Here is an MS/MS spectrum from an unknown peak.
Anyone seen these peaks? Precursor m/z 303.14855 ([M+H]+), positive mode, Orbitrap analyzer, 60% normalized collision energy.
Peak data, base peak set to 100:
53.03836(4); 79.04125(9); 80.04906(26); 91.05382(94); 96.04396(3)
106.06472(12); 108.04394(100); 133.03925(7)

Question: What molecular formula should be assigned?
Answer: C20H18N2O
Question: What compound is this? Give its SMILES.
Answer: O=C(c1cccnc1)N(Cc1ccccc1)Cc1ccccc1
